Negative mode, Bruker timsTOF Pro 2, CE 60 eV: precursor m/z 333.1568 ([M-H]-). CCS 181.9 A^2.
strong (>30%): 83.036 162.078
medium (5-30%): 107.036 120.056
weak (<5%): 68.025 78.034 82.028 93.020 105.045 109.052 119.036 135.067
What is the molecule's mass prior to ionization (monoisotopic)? 334.1654. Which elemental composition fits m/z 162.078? C7H8N5-. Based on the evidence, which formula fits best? C17H18N8. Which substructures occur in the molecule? aniline nitrogen; benzene ring; pyrimidine. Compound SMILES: Cc1nc2ncnn2c(NCc2ccccc2Cn2cncn2)c1C.
